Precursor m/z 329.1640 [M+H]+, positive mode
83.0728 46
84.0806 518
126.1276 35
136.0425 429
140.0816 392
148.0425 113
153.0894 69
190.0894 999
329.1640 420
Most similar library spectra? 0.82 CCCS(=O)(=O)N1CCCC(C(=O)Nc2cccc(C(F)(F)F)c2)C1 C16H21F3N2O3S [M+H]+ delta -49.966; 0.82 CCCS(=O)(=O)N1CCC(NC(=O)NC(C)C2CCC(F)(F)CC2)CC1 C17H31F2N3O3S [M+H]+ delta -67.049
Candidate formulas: C14H24N4O3S (-0.6 ppm), C14H30ClO4P (-0.9 ppm), C17H20F4N2 (+1.4 ppm), C15H30Cl2O3 (-1.5 ppm), C13H28O7S (+3.5 ppm); 21 CHNOPSFCl formulas within 5 ppm
State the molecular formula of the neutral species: C14H24N4O3S
The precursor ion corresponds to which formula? C14H25N4O3S+
Product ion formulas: 190.0894 C8H16NO2S+, 136.0425 C4H10NO2S+, 84.0806 C5H10N+
Rings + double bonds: 5
Structure, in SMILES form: CCCS(=O)(=O)N1CCCC(Oc2nccnc2N(C)C)C1
Which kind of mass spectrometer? Orbitrap ID-X
Energy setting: 30% (normalized)
